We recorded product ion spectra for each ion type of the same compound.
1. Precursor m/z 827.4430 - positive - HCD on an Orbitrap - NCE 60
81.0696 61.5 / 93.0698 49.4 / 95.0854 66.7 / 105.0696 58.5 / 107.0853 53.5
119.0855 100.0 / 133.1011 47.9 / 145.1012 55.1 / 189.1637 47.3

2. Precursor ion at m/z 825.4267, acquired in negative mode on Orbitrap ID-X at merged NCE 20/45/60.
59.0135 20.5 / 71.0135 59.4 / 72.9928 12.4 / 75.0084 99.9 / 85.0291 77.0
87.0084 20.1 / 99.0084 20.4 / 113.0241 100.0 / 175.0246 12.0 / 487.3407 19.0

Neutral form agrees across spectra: 826.4357 from 827.4430 as [M+H]+; 826.4340 from 825.4267 as [M-H]-.
formula: C42H66O16
fragments: from the [M-H]- precursor, 113.0241 C5H5O3-, 85.0291 C4H5O2-, 75.0084 C2H3O3-, 71.0135 C3H3O2-, 59.0135 C2H3O2-
class: Terpene glycosides
smiles: CC1(C)CCC2(C(=O)OC3OC(CO)C(O)C(O)C3O)CCC3(C)C(=CCC4C5(C)CCC(OC6OC(C(=O)O)C(O)C(O)C6O)C(CO)(CO)C5CCC43C)C2C1
